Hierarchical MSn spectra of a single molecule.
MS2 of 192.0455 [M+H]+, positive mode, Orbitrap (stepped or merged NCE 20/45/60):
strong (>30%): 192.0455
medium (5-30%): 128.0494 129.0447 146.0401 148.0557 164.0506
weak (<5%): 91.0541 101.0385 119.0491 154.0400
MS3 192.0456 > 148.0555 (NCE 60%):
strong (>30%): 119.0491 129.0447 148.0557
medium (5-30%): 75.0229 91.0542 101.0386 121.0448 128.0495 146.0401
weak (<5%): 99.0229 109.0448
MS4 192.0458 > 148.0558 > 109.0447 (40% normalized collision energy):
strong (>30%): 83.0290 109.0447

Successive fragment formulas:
C10H7FNO2+ -(CO2)-> C9H7FN+ -(C2HN)-> C7H6F+
Q: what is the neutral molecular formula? C10H6FNO2
Translate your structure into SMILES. O=C(O)c1cnc2ccc(F)cc2c1
Which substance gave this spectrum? 6-Fluoroquinoline-3-carboxylic acid
